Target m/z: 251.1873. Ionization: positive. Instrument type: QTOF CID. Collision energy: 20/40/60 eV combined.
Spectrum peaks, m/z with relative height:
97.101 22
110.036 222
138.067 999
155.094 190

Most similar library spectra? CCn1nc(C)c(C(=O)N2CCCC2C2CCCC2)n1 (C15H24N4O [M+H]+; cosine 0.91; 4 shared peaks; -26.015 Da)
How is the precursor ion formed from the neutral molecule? [M+H]+
Which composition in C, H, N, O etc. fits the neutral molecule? C13H22N4O
Translate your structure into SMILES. CCn1nc(C)c(C(=O)NC(C)(C)C2CCC2)n1
